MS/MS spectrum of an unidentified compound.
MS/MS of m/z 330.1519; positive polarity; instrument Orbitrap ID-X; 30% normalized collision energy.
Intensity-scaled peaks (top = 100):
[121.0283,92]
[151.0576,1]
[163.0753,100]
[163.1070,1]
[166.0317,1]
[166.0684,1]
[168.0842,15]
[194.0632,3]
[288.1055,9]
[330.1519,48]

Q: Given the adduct [M+H]+, what is the neutral mass? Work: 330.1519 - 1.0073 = 329.1446 Da.
Of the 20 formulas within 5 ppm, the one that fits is C19H23NO2S (-1.0 ppm, RDBE 9).
Taking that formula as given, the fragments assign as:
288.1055 C16H18NO2S+, loss of propene (C3H6)
194.0632 C10H12NOS+, loss of C9H12O
168.0842 C9H14NS+, loss of C10H10O2
163.0753 C10H11O2+, loss of C9H13NS
121.0283 C7H5O2+, loss of C12H19NS
What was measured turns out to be CC(C)Oc1ccc(C(=O)N2CCC(c3ccsc3)CC2)cc1, i.e. C19H23NO2S.
